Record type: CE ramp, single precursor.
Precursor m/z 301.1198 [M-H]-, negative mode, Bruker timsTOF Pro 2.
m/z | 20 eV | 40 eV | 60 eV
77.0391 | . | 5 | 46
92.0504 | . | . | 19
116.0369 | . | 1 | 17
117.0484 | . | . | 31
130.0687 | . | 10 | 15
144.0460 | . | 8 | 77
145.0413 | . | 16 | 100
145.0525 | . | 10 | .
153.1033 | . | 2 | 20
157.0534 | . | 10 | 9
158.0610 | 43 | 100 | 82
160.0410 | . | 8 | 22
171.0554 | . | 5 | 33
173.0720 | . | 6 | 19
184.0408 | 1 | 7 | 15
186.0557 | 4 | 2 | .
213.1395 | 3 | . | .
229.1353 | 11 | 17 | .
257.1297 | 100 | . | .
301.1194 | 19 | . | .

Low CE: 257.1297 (C15H17N2O2-) most intense. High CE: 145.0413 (C8H5N2O-) most intense.
- Which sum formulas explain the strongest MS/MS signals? 257.1297 C15H17N2O2-, 229.1353 C14H17N2O-, 184.0408 C11H6NO2-, 173.0720 C10H9N2O-, 171.0554 C10H7N2O-, 160.0410 C9H6NO2-, 158.0610 C10H8NO-, 157.0534 C10H7NO-
- From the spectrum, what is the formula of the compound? C16H18N2O4
- Structure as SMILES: CC(C)CN1C(=O)c2ccccc2N2C(=O)CCC12C(=O)O
- Known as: 4-(2-methylpropyl)-1,5-dioxo-1H,2H,3H,3aH,4H,5H-pyrrolo[1,2-a]quinazoline-3a-carboxylic acid
